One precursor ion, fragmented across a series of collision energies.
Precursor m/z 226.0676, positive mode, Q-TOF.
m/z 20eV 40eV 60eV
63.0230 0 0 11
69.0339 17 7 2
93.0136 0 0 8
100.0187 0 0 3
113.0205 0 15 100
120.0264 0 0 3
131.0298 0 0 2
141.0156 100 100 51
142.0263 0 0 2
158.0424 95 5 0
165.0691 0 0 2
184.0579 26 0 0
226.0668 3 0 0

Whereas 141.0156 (C7H3F2O+) is the most intense fragment under gentle conditions, 113.0205 (C6H3F2+) prevails under harsh ones.
Question: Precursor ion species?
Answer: [M+H-CH3OH]+
Question: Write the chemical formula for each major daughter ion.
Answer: 184.0579 C9H8F2NO+; 158.0424 C7H6F2NO+; 141.0156 C7H3F2O+; 113.0205 C6H3F2+; 69.0339 C4H5O+
Question: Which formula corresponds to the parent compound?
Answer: C12H13F2NO3
Question: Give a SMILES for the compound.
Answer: COC(=O)CC(C)NC(=O)c1c(F)cccc1F
